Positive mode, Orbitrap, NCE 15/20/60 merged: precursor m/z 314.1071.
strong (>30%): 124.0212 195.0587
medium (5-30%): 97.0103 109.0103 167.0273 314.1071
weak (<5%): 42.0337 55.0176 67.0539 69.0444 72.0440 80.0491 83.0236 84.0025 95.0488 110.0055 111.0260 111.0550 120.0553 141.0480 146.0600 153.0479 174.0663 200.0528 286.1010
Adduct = [M+H]+
Formula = C15H15N5OS
Precursor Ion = C15H16N5OS+
Rdbe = 11
Smiles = CC(=NNC(=O)CCn1nnc2ccccc21)c1cccs1
